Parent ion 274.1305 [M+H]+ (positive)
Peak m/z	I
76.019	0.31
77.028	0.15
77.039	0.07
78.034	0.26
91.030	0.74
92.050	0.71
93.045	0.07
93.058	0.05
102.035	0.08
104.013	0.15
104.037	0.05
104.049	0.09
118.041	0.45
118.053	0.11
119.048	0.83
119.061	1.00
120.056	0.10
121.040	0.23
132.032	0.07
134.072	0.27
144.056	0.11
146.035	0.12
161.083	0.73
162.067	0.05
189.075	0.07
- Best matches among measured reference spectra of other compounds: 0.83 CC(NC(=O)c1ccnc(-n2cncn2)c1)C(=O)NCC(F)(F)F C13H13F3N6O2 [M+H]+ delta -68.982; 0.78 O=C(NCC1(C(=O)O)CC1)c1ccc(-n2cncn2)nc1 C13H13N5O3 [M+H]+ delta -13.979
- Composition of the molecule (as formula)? C13H15N5O2
- Candidate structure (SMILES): c1ncn(-c2cc(C(=O)NC3CC(C)(O)C3)ccn2)n1
- Name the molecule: N-[(1r,3s)-3-hydroxy-3-methylcyclobutyl]-2-(1H-1,2,4-triazol-1-yl)pyridine-4-carboxamide
- Instrument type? Bruker timsTOF Pro 2
- Which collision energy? 60 eV
- CCS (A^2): 174.8
